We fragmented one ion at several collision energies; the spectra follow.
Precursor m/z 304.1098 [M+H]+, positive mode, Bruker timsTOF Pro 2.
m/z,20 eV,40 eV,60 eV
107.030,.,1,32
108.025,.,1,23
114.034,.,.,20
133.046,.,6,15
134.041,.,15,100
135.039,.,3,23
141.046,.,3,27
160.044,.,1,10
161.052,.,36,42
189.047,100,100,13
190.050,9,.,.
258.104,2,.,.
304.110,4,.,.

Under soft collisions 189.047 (C10H6FN2O+) leads; under hard collisions 134.041 (C8H5FN+) leads.
1. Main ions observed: 189.047 C10H6FN2O+; 161.052 C9H6FN2+; 134.041 C8H5FN+; 108.025 C6H3FN+; 107.030 C7H4F+
2. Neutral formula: C15H14FN3O3
3. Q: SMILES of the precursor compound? O=C(O)C1CCCN1C(=O)c1ccc(-n2cccn2)c(F)c1
4. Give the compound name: (2R)-1-[3-fluoro-4-(1H-pyrazol-1-yl)benzoyl]pyrrolidine-2-carboxylic acid
